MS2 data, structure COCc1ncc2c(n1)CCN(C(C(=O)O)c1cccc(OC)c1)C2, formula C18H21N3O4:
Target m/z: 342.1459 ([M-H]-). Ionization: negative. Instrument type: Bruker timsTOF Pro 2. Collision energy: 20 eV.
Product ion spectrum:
# Ion m/z|Rel. Int. %|label
121.066|8.3|C8H9O-
149.074|12.3|C8H9N2O-
163.089|4.9|C9H11N2O-
176.084|2.7|C9H10N3O-
253.120|3.0|
298.155|100.0|C17H20N3O2-
Ion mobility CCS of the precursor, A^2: 201.4
